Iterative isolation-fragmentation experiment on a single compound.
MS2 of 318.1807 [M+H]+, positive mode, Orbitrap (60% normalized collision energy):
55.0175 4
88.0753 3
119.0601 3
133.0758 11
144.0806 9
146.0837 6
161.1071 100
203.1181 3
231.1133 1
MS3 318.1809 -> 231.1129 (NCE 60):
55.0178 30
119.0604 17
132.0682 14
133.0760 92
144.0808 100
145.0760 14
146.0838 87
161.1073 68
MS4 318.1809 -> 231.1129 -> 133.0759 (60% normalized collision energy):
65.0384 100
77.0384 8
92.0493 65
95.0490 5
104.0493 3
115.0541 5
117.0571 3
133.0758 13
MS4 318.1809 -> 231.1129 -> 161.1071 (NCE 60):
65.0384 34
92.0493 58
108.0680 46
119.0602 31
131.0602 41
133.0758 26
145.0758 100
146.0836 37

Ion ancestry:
C17H24N3O3+ -(C4H9NO)-> C13H15N2O2+ -(C5H6O2)-> C8H9N2+
C17H24N3O3+ -(C4H9NO)-> C13H15N2O2+ -(C3H2O2)-> C10H13N2+
1. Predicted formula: C17H23N3O3
2. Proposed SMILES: CC1(C)Nc2ccccc2N(CCC(=O)N2CCOCC2)C1=O
